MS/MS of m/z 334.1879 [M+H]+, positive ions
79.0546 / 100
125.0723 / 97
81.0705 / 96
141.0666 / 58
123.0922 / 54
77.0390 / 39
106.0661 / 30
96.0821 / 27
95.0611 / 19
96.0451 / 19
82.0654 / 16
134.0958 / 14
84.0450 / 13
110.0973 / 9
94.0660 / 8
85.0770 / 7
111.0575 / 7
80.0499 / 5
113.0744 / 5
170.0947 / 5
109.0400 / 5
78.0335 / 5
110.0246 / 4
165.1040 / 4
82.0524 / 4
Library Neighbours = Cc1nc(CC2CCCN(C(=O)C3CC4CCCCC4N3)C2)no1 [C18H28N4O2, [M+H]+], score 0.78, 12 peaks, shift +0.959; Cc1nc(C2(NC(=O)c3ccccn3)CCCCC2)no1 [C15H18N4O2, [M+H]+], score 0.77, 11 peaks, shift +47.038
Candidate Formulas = C11H26F3N5OS (-1.2 ppm), C16H23N5O3 (+1.6 ppm), C11H24ClN9O (+4.2 ppm); 23 CHNOPSFCl formulas within 10 ppm
Formula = C16H23N5O3
Smiles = c1(CNC2(c3noc(C)n3)CCCCC2)cc(=O)n(C)c(=O)n1C
Instrument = Bruker timsTOF Pro 2
Collision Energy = 60 eV
Ccs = 180.8
